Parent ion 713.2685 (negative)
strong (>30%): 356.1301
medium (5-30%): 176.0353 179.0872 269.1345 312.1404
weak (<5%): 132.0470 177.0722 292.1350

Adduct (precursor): [2M-H]-. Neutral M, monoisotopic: 357.1376. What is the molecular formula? C20H20FNO4. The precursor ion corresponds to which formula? C40H39F2N2O8-. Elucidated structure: C(=O)(O)c1cccc(CNC(=O)C2(c3ccc(F)cc3)CCOCC2)c1. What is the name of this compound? 3-({[4-(4-fluorophenyl)oxan-4-yl]formamido}methyl)benzoic acid. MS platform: Bruker timsTOF Pro 2. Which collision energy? 60 eV. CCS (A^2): 259.3.
